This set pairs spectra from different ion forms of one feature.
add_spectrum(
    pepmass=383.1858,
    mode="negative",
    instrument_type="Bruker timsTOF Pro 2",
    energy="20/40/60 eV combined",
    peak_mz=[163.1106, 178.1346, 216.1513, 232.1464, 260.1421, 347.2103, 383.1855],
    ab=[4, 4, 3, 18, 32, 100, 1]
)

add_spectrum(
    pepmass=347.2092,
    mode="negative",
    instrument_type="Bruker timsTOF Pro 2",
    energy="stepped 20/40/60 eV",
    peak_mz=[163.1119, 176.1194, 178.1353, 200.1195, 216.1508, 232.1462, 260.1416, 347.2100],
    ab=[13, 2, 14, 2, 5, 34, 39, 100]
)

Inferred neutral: 348.2164 from 383.1858 as [M+Cl]-; 348.2165 from 347.2092 as [M-H]-
Elemental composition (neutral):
C18H28N4O3
Peak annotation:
from the [M+Cl]- precursor, 347.2103 C18H27N4O3-, 232.1464 C13H18N3O-, 178.1346 C10H16N3-
Report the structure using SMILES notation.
Cn1nc(C2CCCCC2)cc1NC(=O)CCC(=O)N1CCOCC1
What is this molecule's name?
N-(3-cyclohexyl-1-methyl-1H-pyrazol-5-yl)-4-(morpholin-4-yl)-4-oxobutanamide
